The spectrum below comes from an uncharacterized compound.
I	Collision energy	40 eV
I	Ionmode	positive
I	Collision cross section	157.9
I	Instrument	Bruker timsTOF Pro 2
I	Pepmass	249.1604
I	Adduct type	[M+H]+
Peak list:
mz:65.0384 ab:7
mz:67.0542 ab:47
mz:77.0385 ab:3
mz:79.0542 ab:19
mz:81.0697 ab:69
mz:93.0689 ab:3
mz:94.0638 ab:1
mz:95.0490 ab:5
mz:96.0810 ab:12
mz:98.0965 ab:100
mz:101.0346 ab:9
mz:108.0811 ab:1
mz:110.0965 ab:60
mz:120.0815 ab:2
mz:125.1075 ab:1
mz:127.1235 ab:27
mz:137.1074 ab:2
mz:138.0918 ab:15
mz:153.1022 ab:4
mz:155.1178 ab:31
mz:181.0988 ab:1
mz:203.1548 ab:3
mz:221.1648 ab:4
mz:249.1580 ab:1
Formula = C14H20N2O2
Smiles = O=C1CN(C(=O)C2CC=CC2)C2CCCCC2N1
